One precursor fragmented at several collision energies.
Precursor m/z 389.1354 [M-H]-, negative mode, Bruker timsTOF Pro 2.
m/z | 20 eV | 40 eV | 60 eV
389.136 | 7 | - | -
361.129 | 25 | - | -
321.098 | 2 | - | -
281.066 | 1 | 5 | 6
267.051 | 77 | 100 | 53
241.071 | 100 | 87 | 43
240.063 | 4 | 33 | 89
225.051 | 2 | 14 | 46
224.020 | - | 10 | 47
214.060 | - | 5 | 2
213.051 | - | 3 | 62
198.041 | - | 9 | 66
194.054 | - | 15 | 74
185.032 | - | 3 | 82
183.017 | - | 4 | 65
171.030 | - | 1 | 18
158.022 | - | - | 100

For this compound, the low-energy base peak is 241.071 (C10H8F3N4-) and the high-energy base peak is 158.022 (C7H3F3N-).
Fragment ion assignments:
361.129 C18H16F3N4O-; 267.051 C11H6F3N4O-; 241.071 C10H8F3N4-; 194.054 C9H6F2N3-; 158.022 C7H3F3N-
Molecular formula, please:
C18H17F3N6O
What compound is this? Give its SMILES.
C#CCCC1(CCC(=O)Nc2cc(-c3n[nH]c(C)n3)cc(C(F)(F)F)c2)N=N1
